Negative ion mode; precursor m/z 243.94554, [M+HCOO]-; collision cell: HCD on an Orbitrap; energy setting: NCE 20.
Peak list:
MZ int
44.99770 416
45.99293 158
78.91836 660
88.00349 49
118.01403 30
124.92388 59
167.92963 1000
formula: C3H6BrNO4
precursor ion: C4H7BrNO6-
fragments: 167.92963 C2H3BrNO3-, 118.01403 C3H4NO4-, 88.00349 C2H2NO3-, 78.91836 Br-, 45.99293 NO2-
name: bronopol
smiles: O=[N+]([O-])C(Br)(CO)CO
